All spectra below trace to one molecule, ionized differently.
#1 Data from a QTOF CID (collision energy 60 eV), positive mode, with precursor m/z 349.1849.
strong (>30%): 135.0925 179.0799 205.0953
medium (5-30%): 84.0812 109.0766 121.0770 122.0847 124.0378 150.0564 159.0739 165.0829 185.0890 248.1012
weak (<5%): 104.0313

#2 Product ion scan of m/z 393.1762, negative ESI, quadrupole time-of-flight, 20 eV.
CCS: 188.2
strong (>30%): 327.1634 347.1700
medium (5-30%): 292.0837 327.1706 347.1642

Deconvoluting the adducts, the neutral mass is 348.1776 from 349.1849 as [M+H]+; 348.1780 from 393.1762 as [M+HCOO]-.
Which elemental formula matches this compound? C15H23F3N4O2. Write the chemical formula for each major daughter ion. from the [M+H]+ precursor, 248.1012 C10H13F3N3O+; 205.0953 C9H12F3N2+; 185.0890 C9H11F2N2+; 179.0799 C7H10F3N2+; 84.0812 C5H10N+. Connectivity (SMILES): Cc1nn(CC(F)(F)F)c(C)c1C(C)NC(=O)N1CCCC(O)C1.
